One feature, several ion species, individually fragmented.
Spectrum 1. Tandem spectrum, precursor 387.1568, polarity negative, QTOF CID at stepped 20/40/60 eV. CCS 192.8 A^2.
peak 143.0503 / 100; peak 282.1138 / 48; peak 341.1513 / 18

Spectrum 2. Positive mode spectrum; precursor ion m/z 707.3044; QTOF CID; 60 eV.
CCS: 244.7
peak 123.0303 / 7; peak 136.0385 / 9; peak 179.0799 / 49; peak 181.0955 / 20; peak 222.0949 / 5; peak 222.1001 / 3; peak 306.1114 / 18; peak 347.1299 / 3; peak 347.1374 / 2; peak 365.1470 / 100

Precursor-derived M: 342.1586 from 387.1568 as [M+HCOO]-, 342.1576 from 707.3044 as [2M+Na]+.
Question: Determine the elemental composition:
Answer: C19H22N2O4
Question: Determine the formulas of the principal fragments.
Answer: from the [2M+Na]+ precursor, 365.1470 C19H22N2NaO4+; 306.1114 C19H16NO3+; 181.0955 C7H14N2NaO2+; 179.0799 C7H12N2NaO2+; 136.0385 C7H6NO2+
Question: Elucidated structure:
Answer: NC(=O)CC1(O)CCCN(C(=O)COc2cccc3ccccc23)C1
